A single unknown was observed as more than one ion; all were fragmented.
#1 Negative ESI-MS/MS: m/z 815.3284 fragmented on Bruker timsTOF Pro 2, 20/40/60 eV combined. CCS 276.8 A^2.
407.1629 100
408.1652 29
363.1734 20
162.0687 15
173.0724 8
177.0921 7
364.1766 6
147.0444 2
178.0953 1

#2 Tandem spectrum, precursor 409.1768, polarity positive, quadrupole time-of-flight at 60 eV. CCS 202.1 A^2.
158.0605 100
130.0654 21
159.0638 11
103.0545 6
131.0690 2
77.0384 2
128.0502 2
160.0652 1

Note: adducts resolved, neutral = 408.1678 from 815.3284 as [2M-H]-; 408.1695 from 409.1768 as [M+H]+.
formula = C23H24N2O5
fragments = from the [2M-H]- precursor, 407.1629 C23H23N2O5-, 177.0921 C11H13O2-, 173.0724 C10H9N2O-
smiles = COc1cc2c(cc1OC)C(CC(=O)O)N(C(=O)c1cn(C)c3ccccc13)CC2
